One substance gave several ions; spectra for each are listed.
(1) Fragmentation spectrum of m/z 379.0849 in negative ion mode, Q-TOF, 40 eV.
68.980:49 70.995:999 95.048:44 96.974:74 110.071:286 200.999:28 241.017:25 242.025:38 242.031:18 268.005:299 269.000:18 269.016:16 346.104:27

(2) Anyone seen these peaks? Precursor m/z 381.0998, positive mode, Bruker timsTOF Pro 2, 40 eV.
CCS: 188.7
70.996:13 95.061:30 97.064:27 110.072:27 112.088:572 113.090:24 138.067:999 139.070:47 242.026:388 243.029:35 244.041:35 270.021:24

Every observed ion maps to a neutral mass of 380.0922 from 379.0849 as [M-H]-; 380.0925 from 381.0998 as [M+H]+.
Question: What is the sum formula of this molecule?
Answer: C17H15F3N4OS
Question: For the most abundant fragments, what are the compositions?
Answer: from the [M-H]- precursor, 268.005 C12H5F3NOS-; 242.025 C11H7F3NS-; 110.071 C5H8N3-; 68.980 C3HS-
Question: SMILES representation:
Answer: Cc1cc(NC(=O)Cc2csc(-c3ccc(C(F)(F)F)cc3)n2)n(C)n1
